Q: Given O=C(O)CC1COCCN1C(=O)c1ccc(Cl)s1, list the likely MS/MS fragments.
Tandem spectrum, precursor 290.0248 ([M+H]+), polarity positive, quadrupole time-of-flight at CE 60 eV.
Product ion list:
144.952 -- 100, 72.985 -- 28, 116.957 -- 20, 86.061 -- 2
